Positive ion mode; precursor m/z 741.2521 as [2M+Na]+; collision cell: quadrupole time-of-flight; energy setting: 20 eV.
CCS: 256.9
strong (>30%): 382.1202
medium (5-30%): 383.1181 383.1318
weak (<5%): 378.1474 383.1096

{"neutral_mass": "359.1304", "formula": "C18H21N3O3S"}
